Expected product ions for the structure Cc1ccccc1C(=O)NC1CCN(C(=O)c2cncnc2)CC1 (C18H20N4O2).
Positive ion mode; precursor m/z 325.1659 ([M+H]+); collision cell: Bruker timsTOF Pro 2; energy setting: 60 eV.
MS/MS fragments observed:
abundant: 91.055. less abundant: 107.024, 119.050. low abundance: 65.040, 79.030.
